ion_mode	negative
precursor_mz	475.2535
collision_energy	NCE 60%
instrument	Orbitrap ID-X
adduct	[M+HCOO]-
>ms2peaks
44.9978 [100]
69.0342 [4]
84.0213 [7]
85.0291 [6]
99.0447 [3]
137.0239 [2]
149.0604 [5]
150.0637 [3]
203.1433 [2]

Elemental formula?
C22H38O8
Which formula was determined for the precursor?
C23H39O10-
Main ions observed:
149.0604 C9H9O2-, 99.0447 C5H7O2-, 85.0291 C4H5O2-, 84.0213 C4H4O2-, 69.0342 C4H5O-, 44.9978 CHO2-
Based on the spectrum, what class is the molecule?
Carbohydrates and carbohydrate conjugates
Does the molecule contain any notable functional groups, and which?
alcohol, methoxy, epoxide
Structure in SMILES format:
COC1OC(OC)C(O)(CCC2(C)C(C)CCC3(C)C2CC(O)C(O)C32CO2)C1O
